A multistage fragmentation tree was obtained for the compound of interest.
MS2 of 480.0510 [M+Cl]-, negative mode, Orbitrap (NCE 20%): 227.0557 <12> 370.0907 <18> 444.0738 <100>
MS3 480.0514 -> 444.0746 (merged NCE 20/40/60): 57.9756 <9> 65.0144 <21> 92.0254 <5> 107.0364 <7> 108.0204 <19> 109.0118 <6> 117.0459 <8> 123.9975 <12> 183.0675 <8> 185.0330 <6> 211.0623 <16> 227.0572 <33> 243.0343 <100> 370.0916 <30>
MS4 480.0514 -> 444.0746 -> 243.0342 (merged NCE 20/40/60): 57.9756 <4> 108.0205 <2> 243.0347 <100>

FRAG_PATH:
C20H14ClF3N5O2S- -(ClH)-> C20H13F3N5O2S- -(C9H6F3NO)-> C11H7N4OS-
1. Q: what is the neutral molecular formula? C20H14F3N5O2S
2. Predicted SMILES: O=C(CSc1nc2[nH]ncc2c(=O)n1-c1ccccc1)Nc1cccc(C(F)(F)F)c1
